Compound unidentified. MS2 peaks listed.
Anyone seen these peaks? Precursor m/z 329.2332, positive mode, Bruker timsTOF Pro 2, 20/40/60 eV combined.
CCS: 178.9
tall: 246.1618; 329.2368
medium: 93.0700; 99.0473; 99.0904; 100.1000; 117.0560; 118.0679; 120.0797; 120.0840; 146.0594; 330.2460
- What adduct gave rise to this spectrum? [M+H]+
- Enter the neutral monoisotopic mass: 328.2263
- Candidate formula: C19H28N4O
- rdbe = 8
- Functional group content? tertiary amine; urea; benzene ring; piperazine
- Candidate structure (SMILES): CN1CCN(Cc2ccccc2CNC(=O)NC2CC=CC2)CC1
- Record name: 3-(cyclopent-3-en-1-yl)-1-({2-[(4-methylpiperazin-1-yl)methyl]phenyl}methyl)urea
